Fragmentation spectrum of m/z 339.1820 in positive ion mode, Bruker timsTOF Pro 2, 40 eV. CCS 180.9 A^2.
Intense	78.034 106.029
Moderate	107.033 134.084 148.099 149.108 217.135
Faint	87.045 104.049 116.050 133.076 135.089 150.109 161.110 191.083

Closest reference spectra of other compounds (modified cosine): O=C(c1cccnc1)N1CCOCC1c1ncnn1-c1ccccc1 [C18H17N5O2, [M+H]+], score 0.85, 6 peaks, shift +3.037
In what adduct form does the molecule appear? [M+H]+
Mass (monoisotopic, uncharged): 338.1743
Which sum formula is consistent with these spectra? C19H22N4O2
Precursor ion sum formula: C19H23N4O2+
Give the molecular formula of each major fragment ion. 149.108 C9H13N2+, 106.029 C6H4NO+, 78.034 C5H4N+
Predicted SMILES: c1ccc2c(c1)N(C(=O)CCCNC(=O)c1cccnc1)CCN2C
Common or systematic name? N-[4-(4-methyl-1,2,3,4-tetrahydroquinoxalin-1-yl)-4-oxobutyl]pyridine-3-carboxamide
